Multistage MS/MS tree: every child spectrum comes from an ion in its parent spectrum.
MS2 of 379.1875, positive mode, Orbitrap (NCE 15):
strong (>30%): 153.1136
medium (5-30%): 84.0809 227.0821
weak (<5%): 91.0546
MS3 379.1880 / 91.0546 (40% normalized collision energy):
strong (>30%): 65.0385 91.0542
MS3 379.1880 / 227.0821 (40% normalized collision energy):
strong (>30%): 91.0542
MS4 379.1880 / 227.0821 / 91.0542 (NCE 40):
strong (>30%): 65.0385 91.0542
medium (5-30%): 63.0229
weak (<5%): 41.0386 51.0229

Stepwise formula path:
C20H23N6O2+, minus C13H16N6O2 gives C7H7+
C20H23N6O2+, minus C7H12N4 gives C13H11N2O2+, minus C6H4N2O2 gives C7H7+
Note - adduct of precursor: [M+H]+
Give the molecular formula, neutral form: C20H22N6O2
Structure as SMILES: O=C(Nc1cccn(Cc2ccccc2)c1=O)N1CCC(n2ccnn2)CC1
